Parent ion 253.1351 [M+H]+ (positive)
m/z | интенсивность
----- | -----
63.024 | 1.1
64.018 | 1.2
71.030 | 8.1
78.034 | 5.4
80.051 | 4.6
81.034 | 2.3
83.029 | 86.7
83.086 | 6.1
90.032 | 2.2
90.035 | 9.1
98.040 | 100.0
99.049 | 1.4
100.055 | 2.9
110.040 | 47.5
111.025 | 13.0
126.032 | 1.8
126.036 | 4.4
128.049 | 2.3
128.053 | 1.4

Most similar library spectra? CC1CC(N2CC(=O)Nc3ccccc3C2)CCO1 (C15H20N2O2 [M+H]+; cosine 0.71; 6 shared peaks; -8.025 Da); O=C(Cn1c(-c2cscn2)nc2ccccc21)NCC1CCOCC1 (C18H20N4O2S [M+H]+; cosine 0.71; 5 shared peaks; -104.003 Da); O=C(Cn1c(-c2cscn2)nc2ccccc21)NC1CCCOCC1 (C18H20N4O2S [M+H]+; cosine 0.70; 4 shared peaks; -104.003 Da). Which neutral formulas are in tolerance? C13H17FN2O2 (+1.7 ppm), C10H18F2N2O3 (-2.9 ppm), C12H22ClFO2 (-5.6 ppm), C6H14F2N8O (+7.8 ppm), C8H20N4O3S (+8.8 ppm); 12 CHNOPSFCl formulas within 10 ppm. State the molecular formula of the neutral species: C13H17FN2O2. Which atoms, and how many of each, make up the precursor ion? C13H18FN2O2+. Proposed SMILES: C(C)(C)C(C)(O)CNc1nc2ccc(F)cc2o1. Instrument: Bruker timsTOF Pro 2. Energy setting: 60 eV. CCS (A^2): 156.8.
